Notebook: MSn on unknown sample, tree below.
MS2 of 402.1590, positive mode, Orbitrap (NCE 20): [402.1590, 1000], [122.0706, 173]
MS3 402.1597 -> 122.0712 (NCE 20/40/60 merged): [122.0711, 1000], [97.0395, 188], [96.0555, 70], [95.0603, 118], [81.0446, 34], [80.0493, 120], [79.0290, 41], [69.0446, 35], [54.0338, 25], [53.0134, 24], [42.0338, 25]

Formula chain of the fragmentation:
C19H24N5O3S+ -(C13H16N2O3S)-> C6H8N3+
In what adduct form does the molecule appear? [M+H]+. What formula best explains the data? C19H23N5O3S. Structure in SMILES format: O=C1c2ccccc2S(=O)(=O)N1CCCCN1CCN(c2ncccn2)CC1. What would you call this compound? Ipsapirone.
